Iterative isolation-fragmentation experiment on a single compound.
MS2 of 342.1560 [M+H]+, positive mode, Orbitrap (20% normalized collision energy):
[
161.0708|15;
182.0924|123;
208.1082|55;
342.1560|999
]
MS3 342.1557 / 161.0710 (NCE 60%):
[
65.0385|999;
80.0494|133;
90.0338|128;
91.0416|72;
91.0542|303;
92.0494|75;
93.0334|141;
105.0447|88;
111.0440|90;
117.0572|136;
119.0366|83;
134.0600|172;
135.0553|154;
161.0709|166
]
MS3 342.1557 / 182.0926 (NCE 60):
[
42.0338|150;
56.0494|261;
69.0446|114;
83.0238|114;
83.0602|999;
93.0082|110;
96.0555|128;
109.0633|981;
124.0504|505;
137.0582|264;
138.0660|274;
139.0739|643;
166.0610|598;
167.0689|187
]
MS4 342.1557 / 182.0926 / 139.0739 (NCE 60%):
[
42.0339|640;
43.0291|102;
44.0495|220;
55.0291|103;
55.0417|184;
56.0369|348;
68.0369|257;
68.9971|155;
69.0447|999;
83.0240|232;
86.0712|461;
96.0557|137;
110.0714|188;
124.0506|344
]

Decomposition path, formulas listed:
C17H20N5O3+, minus C8H11N3O2 gives C9H9N2O+
C17H20N5O3+, minus C9H8N2O gives C8H12N3O2+, minus C2H3O gives C6H9N3O+
Question: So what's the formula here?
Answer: C17H19N5O3
Question: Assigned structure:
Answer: COc1cc(OC)nc(N2CCN(c3nc4ccccc4o3)CC2)n1
